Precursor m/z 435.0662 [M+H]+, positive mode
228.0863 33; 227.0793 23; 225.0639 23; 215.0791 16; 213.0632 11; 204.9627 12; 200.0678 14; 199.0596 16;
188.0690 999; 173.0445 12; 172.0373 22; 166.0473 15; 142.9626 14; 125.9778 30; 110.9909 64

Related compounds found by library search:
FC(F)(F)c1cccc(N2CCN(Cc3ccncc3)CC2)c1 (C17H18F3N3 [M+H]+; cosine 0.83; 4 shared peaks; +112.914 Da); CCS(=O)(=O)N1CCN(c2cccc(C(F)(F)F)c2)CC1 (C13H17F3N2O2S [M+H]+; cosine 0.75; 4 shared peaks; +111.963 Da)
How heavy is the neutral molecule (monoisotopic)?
434.0582
MolecularFormula:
C17H17F3N2O4S2
Peak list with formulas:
188.0690 C9H9F3N+
Structural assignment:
COC(=O)c1sccc1S(=O)(=O)N1CCN(c2cccc(C(F)(F)F)c2)CC1
Instrument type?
Bruker timsTOF Pro 2
CE:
60 eV
CCS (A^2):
188.7
